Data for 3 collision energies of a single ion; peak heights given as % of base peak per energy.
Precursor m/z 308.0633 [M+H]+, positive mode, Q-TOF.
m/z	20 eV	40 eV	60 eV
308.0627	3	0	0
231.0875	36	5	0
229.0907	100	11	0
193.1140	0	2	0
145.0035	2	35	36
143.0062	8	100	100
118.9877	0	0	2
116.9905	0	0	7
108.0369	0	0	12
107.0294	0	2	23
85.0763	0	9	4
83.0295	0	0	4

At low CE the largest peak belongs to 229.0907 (C11H15ClFN2+); by high CE, 143.0062 (C7H5ClF+) is largest.
Fragments	229.0907 C11H15ClFN2+, 143.0062 C7H5ClF+, 108.0369 C7H5F+, 107.0294 C7H4F+
Formula	C11H15ClFN3O2S
Smiles	NS(=O)(=O)N1CCN(Cc2ccc(Cl)c(F)c2)CC1
